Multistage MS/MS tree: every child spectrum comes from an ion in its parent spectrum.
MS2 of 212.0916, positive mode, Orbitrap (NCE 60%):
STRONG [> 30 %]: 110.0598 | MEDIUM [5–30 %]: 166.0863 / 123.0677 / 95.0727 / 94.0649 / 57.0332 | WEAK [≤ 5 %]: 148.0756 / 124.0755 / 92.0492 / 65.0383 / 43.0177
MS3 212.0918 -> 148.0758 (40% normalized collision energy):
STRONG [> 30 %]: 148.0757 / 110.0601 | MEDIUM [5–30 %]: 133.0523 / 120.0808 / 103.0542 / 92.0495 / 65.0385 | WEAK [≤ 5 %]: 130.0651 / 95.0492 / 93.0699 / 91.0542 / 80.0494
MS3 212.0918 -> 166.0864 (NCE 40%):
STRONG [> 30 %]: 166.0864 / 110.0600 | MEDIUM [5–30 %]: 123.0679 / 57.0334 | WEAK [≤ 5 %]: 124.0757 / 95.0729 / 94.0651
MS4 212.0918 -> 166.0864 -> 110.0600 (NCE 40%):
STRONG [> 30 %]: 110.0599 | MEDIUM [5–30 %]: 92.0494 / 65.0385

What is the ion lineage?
C10H14NO4+ -(CH4O3)-> C9H10NO+
C10H14NO4+ -(CH2O2)-> C9H12NO2+ -(C3H4O)-> C6H8NO+
Which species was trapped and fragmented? [M+H]+. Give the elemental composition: C10H13NO4. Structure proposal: Cc1ccn(CC(C)(O)C(=O)O)c(=O)c1.
